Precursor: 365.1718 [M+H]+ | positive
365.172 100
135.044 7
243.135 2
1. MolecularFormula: C19H20N6O2
2. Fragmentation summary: 135.044 C8H7O2+
3. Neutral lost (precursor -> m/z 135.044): C11H14N6
4. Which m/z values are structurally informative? 135.044 = methylenedioxybenzyl or methoxybenzoyl
5. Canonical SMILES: c1cnc2c(N3CCCCC3)nc(NCc3ccc4c(c3)OCO4)nc2n1
6. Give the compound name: N-(1,3-benzodioxol-5-ylmethyl)-4-(piperidin-1-yl)pteridin-2-amine
7. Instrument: Orbitrap ID-X
8. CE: NCE 20%
